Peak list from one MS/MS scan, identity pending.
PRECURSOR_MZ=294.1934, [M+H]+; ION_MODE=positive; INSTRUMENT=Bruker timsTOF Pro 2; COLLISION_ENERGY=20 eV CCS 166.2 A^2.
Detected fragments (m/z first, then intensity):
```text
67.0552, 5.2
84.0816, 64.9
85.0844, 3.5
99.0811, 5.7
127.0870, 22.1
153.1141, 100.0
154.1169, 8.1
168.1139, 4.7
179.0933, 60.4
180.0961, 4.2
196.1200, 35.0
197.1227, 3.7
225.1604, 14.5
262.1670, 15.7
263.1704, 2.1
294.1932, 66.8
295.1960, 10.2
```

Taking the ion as [M+H]+, the neutral mass is 294.1934 - 1.0073 = 293.1861 Da.
Even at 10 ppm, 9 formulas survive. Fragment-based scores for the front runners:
C11H24FN5O3 -0.7 ppm, 93%
C12H28N3O3P -2.4 ppm, 86%
C14H23N5O2 +3.2 ppm, 91%
Candidate C14H23N5O2 preferred (+3.2 ppm, RDBE 6); candidates such as C11H24FN5O3 achieve the same coverage only with more heteroatom kinds.
Sub-formulas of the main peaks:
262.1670 C13H20N5O+, loss of methanol (CH4O)
225.1604 C12H21N2O2+, loss of C2H3N3
196.1200 C8H14N5O+, loss of C6H10O
179.0933 C8H11N4O+, loss of C6H13NO
153.1141 C7H13N4+, loss of C7H11NO2
127.0870 C6H11N2O+, loss of C8H13N3O
84.0816 C5H10N+, loss of C9H14N4O2; tetrahydropyridinium (piperidine type)
Q: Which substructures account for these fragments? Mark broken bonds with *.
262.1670 *CC(NC(=O)N1CCCC(n2cncn2)C1)C1CC1
225.1604 *C1CCCN(C(=O)NC(COC)C2CC2)C1
196.1200 *NC(=O)N1CCCC(n2cncn2)C1
179.0933 *C(=O)N1CCCC(n2cncn2)C1
The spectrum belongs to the C14H23N5O2 compound COCC(NC(=O)N1CCCC(n2cncn2)C1)C1CC1.
